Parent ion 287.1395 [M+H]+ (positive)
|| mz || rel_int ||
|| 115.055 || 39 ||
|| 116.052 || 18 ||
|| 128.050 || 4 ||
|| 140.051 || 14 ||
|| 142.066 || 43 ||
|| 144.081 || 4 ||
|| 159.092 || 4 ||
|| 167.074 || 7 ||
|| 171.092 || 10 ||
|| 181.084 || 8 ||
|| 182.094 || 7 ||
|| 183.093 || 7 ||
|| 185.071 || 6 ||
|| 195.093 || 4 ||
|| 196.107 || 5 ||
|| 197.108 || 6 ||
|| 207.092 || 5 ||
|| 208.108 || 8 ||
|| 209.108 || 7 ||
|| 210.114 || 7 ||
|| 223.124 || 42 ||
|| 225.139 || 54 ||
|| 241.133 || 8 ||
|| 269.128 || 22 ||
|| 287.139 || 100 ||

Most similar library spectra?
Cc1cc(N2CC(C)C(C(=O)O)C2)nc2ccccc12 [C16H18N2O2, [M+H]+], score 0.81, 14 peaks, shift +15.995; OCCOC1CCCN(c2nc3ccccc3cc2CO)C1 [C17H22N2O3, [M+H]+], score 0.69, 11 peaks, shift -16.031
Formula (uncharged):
C16H18N2O3
Which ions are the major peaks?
225.139 C15H17N2+, 223.124 C15H15N2+, 142.066 C10H8N+
functional_groups:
carboxylic acid, alcohol, benzene ring, pyridine, pyrrolidine
Deduced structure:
CC1(C(=O)O)CCN(c2nc3ccccc3cc2CO)C1
Instrument:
Bruker timsTOF Pro 2
Collision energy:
stepped 20/40/60 eV
Collision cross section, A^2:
164.8
